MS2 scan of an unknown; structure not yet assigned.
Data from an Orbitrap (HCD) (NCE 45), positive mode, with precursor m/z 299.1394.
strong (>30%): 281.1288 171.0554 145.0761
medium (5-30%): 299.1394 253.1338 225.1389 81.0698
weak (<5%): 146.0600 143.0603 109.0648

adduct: [M+H]+
formula: C17H18N2O3
smiles: O=C(O)C1CCCCC1C(=O)Nc1cnc2ccccc2c1
